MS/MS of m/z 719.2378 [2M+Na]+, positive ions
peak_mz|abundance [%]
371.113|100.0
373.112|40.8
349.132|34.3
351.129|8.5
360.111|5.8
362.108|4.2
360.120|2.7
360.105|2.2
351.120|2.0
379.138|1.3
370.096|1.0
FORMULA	C18H21ClN2O3
FRAGMENTS	371.113 C18H21ClN2NaO3+
INSTRUMENT	Bruker timsTOF Pro 2
COLLISION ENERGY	40 eV
CCS	261.6
